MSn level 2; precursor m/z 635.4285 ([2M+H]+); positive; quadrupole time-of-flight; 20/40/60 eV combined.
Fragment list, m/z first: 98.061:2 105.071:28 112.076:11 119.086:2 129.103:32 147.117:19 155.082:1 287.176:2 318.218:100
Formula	C18H27N3O2
Smiles	CC(C)Cc1ccccc1CNC(=O)NC1CCC(=O)N(C)C1
